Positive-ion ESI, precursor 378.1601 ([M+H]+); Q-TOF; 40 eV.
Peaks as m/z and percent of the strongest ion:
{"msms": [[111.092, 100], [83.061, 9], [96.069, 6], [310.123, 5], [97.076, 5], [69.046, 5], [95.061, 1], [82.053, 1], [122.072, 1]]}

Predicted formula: C17H23N5O3S
Which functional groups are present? amide; tertiary amine; sulfonamide; benzene ring; piperazine; imidazole
Compound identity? 4-{[4-ethyl-3-(1H-imidazol-2-yl)piperazin-1-yl]sulfonyl}-N-methylbenzamide
Give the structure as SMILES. CCN1CCN(S(=O)(=O)c2ccc(C(=O)NC)cc2)CC1c1ncc[nH]1
